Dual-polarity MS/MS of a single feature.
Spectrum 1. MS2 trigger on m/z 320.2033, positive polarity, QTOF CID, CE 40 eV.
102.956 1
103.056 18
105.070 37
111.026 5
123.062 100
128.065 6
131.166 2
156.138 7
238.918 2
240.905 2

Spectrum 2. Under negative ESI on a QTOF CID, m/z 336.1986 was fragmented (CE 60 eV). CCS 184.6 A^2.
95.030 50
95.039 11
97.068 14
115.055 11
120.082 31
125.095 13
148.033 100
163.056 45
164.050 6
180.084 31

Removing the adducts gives 337.2066 from 320.2033 as [M+H-H2O]+; 337.2059 from 336.1986 as [M-H]-.
Give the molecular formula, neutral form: C19H28FNO3. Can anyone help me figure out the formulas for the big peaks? from the [M-H]- precursor, 180.084 C10H11FNO-, 148.033 C9H5FO-, 120.082 C8H10N-, 97.068 C6H9O-, 95.030 C6H4F-. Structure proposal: CC(CC(=O)NCC(C)(C)C1(O)CCOCC1)c1ccc(F)cc1.
